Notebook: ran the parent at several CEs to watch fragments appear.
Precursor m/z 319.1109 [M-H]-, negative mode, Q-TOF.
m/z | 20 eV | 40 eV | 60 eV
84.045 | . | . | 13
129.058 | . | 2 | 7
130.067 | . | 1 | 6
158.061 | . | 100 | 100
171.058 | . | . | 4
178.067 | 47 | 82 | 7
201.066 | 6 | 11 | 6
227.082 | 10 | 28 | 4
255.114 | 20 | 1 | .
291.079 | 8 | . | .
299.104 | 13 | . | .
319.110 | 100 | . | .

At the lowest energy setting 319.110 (C16H16FN2O4-) is the base peak; at the highest, 158.061 (C10H8NO-) is.
FRAGMENTS	299.104 C16H15N2O4-, 255.114 C15H15N2O2-, 227.082 C13H11N2O2-, 201.066 C11H9N2O2-, 178.067 C10H9FNO-, 158.061 C10H8NO-, 84.045 C4H6NO-
FORMULA	C16H17FN2O4
SMILES	O=C(NC1(C(=O)O)CCC1)c1cc(N2CCCC2=O)ccc1F
